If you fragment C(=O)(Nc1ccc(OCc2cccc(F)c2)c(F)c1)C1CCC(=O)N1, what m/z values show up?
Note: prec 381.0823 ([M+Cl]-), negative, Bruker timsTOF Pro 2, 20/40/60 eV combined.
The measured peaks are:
strong (>30%): 236.060 [C11H9FN2O3-] 152.016
medium (5-30%): 345.101 193.056 152.012
Ion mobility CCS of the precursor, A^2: 196.7
